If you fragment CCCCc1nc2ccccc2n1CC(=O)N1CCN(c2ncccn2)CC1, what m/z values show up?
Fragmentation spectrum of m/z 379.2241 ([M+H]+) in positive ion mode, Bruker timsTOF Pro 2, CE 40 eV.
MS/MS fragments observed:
[96.0560]=12 [122.0716]=25 [145.0769]=13 [148.0874]=26 [162.0906]=9 [163.0984]=47 [177.1139]=39 [187.1236]=39 [215.1185]=73 [258.1601]=9 [379.2248]=100
